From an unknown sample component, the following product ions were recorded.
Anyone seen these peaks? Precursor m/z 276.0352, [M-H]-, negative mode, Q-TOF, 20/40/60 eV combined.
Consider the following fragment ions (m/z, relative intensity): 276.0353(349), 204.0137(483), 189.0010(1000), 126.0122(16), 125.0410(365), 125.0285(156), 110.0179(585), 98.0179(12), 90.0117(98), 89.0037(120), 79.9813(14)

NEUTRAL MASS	277.0420
PRECURSOR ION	C10H11FNO5S-
FORMULA	C10H12FNO5S
SMILES	COc1cc(S(=O)(=O)NC(C)C(=O)O)ccc1F
NAME	(2R)-2-(4-fluoro-3-methoxybenzenesulfonamido)propanoic acid
